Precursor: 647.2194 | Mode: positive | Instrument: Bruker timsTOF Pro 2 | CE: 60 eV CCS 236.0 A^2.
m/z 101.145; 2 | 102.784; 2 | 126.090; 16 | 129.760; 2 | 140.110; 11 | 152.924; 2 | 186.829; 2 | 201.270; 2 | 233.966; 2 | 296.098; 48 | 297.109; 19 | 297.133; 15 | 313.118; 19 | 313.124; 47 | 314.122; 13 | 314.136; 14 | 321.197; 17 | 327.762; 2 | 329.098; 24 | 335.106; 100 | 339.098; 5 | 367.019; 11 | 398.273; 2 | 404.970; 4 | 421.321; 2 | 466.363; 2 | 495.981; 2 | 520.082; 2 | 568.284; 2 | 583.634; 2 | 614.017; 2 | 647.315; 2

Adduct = [2M+Na]+
Formula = C14H20N2O4S
Groups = amide, sulfonamide, benzene ring
Smiles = NS(=O)(=O)c1ccc(OCC(=O)N2CCCCCC2)cc1
